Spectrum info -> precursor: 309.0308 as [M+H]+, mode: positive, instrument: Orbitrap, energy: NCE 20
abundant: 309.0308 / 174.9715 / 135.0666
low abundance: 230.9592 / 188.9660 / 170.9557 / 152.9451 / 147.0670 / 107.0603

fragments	174.9715 C7H5Cl2O+, 135.0666 C6H7N4+
formula	C13H10Cl2N4O
rdbe	10
groups	phenol, aniline nitrogen, benzene ring, aryl chloride
smiles	Oc1c(Cl)cc(Cl)cc1CNc1ccc2n[nH]nc2c1
